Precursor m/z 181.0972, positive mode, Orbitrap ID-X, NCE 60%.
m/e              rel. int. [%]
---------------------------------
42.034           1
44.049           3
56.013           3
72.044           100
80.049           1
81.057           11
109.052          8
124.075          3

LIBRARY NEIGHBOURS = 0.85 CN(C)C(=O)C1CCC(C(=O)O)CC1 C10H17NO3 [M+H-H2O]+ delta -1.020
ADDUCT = [M]+
FORMULA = C9H13N2O2+
FRAGMENTS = 109.052 C6H7NO+; 81.057 C5H7N+; 72.044 C3H6NO+
CLASS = Methylpyridines
SMILES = CN(C)C(=O)Oc1ccc[n+](C)c1
NAME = pyridostigmine
